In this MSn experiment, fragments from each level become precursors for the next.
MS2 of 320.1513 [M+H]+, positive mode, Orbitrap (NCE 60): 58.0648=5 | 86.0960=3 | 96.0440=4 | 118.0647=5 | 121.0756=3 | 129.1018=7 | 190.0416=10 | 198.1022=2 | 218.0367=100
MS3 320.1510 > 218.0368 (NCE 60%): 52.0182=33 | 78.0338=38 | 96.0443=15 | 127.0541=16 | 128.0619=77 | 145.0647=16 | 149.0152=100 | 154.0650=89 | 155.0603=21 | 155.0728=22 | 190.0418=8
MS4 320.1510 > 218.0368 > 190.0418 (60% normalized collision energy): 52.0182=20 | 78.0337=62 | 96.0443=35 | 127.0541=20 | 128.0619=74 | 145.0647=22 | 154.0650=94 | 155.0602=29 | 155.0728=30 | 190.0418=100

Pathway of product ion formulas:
C17H23ClN3O+ -(C5H14N2)-> C12H9ClNO+ -(CO)-> C11H9ClN+
Q: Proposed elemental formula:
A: C17H22ClN3O
Q: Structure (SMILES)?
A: C(CCNC(=O)c1cc(-c2ccc(Cl)cc2)cn1C)N(C)C
Q: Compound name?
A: 4-(4-chlorophenyl)-N-[3-(dimethylamino)propyl]-1-methyl-1H-pyrrole-2-carboxamide
